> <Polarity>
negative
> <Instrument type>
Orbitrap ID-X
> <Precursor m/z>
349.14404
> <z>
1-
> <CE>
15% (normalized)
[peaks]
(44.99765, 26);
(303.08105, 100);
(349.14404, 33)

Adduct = [M+Cl]-
Neutral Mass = 314.1743
Candidate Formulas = C9H24ClFN8O (+0.2 ppm), C17H22N4O2 (+1.2 ppm), C12H25F3N4S (-1.8 ppm), C11H28Cl2N6 (-1.9 ppm); 14 CHNOPSFCl formulas within 5 ppm
Formula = C17H22N4O2
Precursor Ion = C17H22ClN4O2-
Smiles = Cc1ccc(NC(=O)Nc2cnn(C3CCOCC3)c2)cc1C
